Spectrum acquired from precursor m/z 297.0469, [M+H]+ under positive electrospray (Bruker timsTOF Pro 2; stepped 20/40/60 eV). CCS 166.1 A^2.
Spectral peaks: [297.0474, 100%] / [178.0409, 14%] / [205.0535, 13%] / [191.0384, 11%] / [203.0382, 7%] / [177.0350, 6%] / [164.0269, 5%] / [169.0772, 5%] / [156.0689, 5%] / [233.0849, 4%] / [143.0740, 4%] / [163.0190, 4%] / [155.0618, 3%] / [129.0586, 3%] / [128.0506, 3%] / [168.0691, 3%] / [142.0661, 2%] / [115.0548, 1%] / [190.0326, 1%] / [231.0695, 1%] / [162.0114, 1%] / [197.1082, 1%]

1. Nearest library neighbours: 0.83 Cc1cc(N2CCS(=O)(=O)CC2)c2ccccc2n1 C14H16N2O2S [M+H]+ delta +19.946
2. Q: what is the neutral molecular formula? C13H13ClN2O2S
3. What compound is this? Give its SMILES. Clc1ccc2nccc(N3CCS(=O)(=O)CC3)c2c1
